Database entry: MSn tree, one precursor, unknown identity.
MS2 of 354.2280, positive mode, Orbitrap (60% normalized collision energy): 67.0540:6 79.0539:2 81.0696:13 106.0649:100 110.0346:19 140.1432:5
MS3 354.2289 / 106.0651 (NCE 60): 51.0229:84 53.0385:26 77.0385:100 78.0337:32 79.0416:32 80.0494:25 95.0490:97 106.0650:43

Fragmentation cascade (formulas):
C20H28N5O+, minus C13H20N4O gives C7H8N+
{"adduct": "[M+H]+", "formula": "C20H27N5O", "smiles": "CC1CCN(C(=O)Nc2ccn(CCc3ccncc3)n2)CC12CCC2"}
